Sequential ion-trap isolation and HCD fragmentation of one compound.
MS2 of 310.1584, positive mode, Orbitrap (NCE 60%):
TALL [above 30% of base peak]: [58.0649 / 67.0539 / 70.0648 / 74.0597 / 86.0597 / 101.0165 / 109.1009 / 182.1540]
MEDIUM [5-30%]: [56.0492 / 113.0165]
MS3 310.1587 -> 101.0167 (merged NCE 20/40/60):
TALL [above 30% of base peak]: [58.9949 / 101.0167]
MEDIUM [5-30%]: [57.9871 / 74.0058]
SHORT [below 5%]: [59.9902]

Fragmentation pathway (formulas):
C15H24N3O2S+ -(C12H19NO2)-> C3H5N2S+
So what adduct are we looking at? [M+H]+. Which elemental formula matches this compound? C15H23N3O2S. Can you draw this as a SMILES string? O=C(CN1CCOC2(CCCCCC2)C1)Nc1nccs1.
